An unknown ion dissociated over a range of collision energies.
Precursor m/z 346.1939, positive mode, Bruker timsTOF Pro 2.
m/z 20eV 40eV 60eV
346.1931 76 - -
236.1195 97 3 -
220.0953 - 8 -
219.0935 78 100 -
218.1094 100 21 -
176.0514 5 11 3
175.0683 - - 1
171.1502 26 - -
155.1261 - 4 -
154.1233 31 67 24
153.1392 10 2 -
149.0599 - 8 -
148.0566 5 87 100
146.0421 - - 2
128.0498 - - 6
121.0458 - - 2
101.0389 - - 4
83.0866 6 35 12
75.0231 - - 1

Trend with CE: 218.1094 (C12H13FN3+) dominant early, 148.0566 (C9H7FN+) dominant late.
- Adduct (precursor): [M+H]+
- Product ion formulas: 236.1195 C12H15FN3O+; 219.0935 C12H12FN2O+; 218.1094 C12H13FN3+; 176.0514 C10H7FNO+; 171.1502 C9H19N2O+; 154.1233 C9H16NO+; 148.0566 C9H7FN+; 83.0866 C6H11+
- Best-fit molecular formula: C19H24FN3O2
- In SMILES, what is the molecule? C1(C(=O)NCCNC(=O)Cc2c[nH]c3cc(F)ccc23)CCCCC1
- Title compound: N-[2-(cyclohexylformamido)ethyl]-2-(6-fluoro-1H-indol-3-yl)acetamide
